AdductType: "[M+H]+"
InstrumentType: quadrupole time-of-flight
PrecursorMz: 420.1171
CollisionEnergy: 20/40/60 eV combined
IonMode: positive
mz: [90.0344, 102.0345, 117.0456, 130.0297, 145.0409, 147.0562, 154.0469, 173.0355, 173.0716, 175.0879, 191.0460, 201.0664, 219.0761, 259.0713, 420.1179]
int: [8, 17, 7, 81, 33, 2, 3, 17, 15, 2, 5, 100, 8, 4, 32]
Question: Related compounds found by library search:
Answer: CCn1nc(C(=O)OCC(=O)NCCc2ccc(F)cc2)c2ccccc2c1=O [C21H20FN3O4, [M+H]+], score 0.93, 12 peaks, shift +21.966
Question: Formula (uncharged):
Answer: C20H16F3N3O4
Question: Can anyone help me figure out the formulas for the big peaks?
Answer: 259.0713 C13H11N2O4+; 219.0761 C11H11N2O3+; 201.0664 C11H9N2O2+; 90.0344 C6H4N+
Question: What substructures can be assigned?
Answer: ester, amide, benzene ring, trifluoromethyl
Question: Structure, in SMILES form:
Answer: CCn1nc(C(=O)OCC(=O)Nc2ccccc2C(F)(F)F)c2ccccc2c1=O
